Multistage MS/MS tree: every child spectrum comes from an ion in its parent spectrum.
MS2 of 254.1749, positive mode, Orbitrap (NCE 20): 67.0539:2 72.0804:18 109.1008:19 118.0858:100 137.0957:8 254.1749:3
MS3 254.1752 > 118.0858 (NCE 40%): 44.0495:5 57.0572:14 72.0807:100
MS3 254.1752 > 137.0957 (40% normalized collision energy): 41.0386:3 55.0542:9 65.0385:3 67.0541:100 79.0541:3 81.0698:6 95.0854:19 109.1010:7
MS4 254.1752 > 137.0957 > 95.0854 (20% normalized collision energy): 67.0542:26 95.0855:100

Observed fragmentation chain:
C14H24NO3+ -(C9H12O)-> C5H12NO2+
C14H24NO3+ -(C5H11NO2)-> C9H13O+ -(C2H2O)-> C7H11+
The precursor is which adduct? [M+H]+
MolecularFormula: C14H23NO3
Translate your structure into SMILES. CCC(C(=O)O)N(C)C(=O)CC1CC2CCC1C2
